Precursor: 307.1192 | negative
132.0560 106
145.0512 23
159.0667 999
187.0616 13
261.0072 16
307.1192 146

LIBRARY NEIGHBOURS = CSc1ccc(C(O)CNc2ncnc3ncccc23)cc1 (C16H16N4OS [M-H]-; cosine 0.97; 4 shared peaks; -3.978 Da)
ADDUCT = [M-H]-
NEUTRAL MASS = 308.1273
CANDIDATE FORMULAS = C17H24OS2 (-1.2 ppm), C13H21FO7 (-2.1 ppm), C17H16N4O2 (-2.8 ppm); 20 CHNOPSFCl formulas within 5 ppm
FORMULA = C17H16N4O2
FRAGMENTS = 159.0667 C8H7N4-; 132.0560 C7H6N3-
GROUPS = alcohol; benzene ring; pyridine; pyrimidine
SMILES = OC(CNc1ncnc2ncccc12)c1ccc2c(c1)CCO2
INSTRUMENT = Orbitrap ID-X
COLLISION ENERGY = NCE 30%
